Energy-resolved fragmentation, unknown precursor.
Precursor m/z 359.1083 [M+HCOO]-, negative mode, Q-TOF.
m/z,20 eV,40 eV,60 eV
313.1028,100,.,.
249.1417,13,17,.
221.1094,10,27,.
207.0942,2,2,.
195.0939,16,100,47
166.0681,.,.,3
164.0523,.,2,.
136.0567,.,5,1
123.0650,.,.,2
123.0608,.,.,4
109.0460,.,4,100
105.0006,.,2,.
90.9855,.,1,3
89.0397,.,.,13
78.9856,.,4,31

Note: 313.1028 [C14H18FN2O3S-] is the top peak at low CE, replaced by 109.0460 [C7H6F-] once the energy is high.
1. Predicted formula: C14H19FN2O3S
2. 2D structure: N1(CC(=O)NCc2ccc(C)c(F)c2)CCS(=O)(=O)CC1
